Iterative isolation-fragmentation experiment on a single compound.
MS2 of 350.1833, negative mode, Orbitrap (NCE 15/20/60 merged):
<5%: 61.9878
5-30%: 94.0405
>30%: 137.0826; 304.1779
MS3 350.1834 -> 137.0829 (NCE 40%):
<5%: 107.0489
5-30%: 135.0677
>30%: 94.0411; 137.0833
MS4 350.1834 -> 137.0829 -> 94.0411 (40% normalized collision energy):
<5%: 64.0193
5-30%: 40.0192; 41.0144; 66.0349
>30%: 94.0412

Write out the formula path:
C16H24N5O4- -(C10H15NO4)-> C6H9N4- -(C2H5N)-> C4H4N3-
Adduct: [M+HCOO]-
Formula: C15H23N5O2
Smiles: CC(=O)NC1(C(=O)N2CCC(c3ncn[nH]3)C2)CCCCC1
